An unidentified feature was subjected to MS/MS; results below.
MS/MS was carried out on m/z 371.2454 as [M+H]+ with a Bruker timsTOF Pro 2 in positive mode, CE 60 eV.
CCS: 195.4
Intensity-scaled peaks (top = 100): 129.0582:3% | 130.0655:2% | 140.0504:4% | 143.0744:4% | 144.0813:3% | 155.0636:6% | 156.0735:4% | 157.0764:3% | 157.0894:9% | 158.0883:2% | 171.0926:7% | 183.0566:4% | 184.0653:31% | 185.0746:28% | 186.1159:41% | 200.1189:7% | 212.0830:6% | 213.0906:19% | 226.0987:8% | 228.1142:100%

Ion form [M+H]+; neutral M computed as 371.2454 - 1.0073 = 370.2381.
35 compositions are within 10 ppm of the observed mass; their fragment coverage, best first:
C21H30N4O2 +3.4 ppm, 86%
C19H35N2O3P -1.1 ppm, 70%
C19H29F3N4 +10.0 ppm, 68%
The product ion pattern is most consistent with C21H30N4O2 (mass error +3.4 ppm, RDBE 9).
Consistent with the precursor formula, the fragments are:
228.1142 C13H14N3O+, loss of C8H17NO
226.0987 C13H12N3O+, loss of C8H19NO
212.0830 C12H10N3O+, loss of C9H21NO
200.1189 C12H14N3+, loss of C9H17NO2
186.1159 C12H14N2+, loss of C9H17N2O2
184.0653 C11H8N2O+, loss of C10H23N2O
171.0926 C11H11N2+, loss of C10H20N2O2
Cleaved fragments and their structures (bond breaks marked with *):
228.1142 *C(=O)NCc1cc(N(C)C)nc2ccccc12
226.0987 *C(=O)NCc1cc(N(C)C)nc2ccccc12
200.1189 *NCc1cc(N(C)C)nc2ccccc12
186.1159 *Cc1cc(N(C)C)nc2ccccc12
Structure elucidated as CC(C)CC1COCCN1C(=O)NCc1cc(N(C)C)nc2ccccc12; its formula is C21H30N4O2.
